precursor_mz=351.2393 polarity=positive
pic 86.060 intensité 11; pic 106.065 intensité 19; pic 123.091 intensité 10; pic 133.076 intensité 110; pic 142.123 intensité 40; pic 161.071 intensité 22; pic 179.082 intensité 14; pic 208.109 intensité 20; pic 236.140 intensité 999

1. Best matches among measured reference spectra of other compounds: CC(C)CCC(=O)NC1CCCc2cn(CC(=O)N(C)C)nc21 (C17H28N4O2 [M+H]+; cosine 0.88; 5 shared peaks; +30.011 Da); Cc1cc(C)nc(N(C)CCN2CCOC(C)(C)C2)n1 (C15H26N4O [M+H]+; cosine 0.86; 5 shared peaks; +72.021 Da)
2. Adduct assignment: [M+H]+
3. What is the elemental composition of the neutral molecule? C18H30N4O3
4. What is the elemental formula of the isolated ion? C18H31N4O3+
5. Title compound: N-{2-[(2R,6S)-2,6-dimethylmorpholin-4-yl]ethyl}-N-methyl-3-(oxan-4-yl)-1H-pyrazole-4-carboxamide
6. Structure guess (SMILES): C1(C)CN(CCN(C)C(=O)c2c[nH]nc2C2CCOCC2)CC(C)O1
7. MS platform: Bruker timsTOF Pro 2
8. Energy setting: 40 eV
9. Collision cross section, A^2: 180.6
